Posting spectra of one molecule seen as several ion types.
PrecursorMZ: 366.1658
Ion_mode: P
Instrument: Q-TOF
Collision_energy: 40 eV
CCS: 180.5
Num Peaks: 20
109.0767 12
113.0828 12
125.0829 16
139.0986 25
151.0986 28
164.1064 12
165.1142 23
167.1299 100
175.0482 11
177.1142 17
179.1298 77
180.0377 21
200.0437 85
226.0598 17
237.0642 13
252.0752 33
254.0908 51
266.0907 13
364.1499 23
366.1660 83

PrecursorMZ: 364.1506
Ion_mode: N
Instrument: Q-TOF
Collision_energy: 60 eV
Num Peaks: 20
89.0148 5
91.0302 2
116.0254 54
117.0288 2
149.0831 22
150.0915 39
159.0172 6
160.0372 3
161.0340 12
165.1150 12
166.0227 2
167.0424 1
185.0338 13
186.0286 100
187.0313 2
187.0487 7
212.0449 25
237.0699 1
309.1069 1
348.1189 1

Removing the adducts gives 365.1585 from 366.1658 as [M+H]+; 365.1579 from 364.1506 as [M-H]-.
1. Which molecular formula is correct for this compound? C16H18F3N7
2. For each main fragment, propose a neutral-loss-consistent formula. from the [M-H]- precursor, 212.0449 C9H5F3N3-, 186.0286 C7H3F3N3-, 185.0338 C8H4F3N2-, 149.0831 C7H9N4-, 116.0254 C6H2N3-
3. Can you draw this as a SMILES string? CN(C)c1n[nH]c(C2CCN(c3nc(C(F)(F)F)ccc3C#N)CC2)n1
